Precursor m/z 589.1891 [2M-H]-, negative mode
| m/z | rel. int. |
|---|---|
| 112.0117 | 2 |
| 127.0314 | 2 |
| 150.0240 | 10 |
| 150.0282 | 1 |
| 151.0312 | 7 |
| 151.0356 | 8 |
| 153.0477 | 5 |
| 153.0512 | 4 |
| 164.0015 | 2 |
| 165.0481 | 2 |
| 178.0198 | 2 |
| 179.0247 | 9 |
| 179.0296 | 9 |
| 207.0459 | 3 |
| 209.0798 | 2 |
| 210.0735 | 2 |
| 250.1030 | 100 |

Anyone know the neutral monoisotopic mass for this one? 295.0991. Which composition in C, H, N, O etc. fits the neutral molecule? C13H17N3O3S. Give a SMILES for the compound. Cc1nn(C)c2sc(C(=O)N(CC(=O)O)C(C)C)cc12. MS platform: Bruker timsTOF Pro 2. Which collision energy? 60 eV. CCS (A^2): 232.0.
